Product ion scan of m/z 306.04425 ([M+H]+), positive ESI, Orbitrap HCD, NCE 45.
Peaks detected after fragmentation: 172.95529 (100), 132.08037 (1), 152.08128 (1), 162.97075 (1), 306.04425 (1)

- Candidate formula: C16H13Cl2NO
- Peak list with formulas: 172.95529 C7H3Cl2O+
- What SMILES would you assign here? c1(Cl)cc(C(=O)N2c3ccccc3CC2C)ccc1Cl
